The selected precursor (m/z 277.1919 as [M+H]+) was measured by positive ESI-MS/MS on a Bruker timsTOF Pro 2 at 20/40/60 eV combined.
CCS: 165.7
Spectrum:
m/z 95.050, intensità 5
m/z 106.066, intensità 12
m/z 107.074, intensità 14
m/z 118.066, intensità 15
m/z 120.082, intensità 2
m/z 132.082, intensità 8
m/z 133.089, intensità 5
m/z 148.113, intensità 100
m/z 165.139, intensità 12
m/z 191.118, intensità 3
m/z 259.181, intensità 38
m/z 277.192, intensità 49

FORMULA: C16H24N2O2
SMILES: Cc1cccnc1C(NC(=O)C1CC(C)(O)C1)C(C)C
